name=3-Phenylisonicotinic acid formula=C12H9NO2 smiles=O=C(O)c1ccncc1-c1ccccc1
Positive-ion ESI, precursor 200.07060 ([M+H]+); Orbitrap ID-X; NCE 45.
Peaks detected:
  78.03373:14 = C5H4N+
  96.04431:25 = C5H6NO+
  117.06980:7
  128.06201:15
  129.06981:10
  144.08073:16
  145.06473:10
  154.06503:23 = C11H8N+
  156.08064:89 = C11H10N+
  172.07573:100 = C11H10NO+
  200.07056:84 = C12H10NO2+
